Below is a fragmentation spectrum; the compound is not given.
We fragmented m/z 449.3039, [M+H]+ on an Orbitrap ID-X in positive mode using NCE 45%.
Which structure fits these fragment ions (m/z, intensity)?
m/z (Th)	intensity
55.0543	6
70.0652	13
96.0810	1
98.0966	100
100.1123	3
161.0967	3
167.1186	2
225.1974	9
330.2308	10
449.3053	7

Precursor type [M+H]+; M(neutral) = 449.3039 - 1.0073 = 448.2966 Da.
Formula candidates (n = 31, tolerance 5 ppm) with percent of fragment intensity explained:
C24H41N4O2P -0.2 ppm, 100%
C23H37FN6O2 +0.9 ppm, 100%
C26H36N6O +3.5 ppm, 100%
C23H40N6OS -4.0 ppm, 100%
Coverage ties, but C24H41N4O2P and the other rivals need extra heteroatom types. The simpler C26H36N6O is right (+3.5 ppm; RDBE 12).
Fragment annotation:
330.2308 C18H28N5O+, loss of C8H9N
98.0966 C6H12N+, loss of C20H25N5O
70.0652 C4H8N+, loss of C22H29N5O
55.0543 C4H7+, loss of C22H30N6O
Product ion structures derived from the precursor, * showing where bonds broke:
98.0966 *C1CCN(C)CC1
Record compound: 1-{4-[4-(1-METHYLPIPERIDIN-4-YL)PIPERAZINE-1-CARBONYL]PYRIDIN-2-YL}-3-PHENYLPIPERAZINE [C26H36N6O] CN1CCC(N2CCN(C(=O)c3ccnc(N4CCNC(c5ccccc5)C4)c3)CC2)CC1
